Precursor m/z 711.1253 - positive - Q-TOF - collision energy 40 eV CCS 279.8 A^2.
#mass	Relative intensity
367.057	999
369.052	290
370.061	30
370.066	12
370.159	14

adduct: [2M+Na]+
formula: C16H13ClN4O3
